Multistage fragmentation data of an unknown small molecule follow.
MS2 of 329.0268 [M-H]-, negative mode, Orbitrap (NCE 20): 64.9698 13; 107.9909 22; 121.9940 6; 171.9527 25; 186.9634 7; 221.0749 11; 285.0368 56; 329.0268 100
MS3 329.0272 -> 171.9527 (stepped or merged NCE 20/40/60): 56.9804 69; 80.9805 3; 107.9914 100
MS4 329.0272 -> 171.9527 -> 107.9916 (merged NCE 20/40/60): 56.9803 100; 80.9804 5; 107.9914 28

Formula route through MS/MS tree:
C12H13N2O5S2- -(C7H11NO3)-> C5H2NO2S2- -(O2S)-> C5H2NS-
Formula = C12H14N2O5S2
Smiles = COC1(C(=O)O)CCN(S(=O)(=O)c2ccc(C#N)s2)CC1
